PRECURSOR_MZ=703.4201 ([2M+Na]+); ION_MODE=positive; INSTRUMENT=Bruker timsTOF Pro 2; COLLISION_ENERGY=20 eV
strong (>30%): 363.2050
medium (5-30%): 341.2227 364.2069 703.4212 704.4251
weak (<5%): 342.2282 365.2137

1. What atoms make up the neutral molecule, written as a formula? C21H28N2O2
2. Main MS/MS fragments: 363.2050 C21H28N2NaO2+
3. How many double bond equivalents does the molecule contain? 9
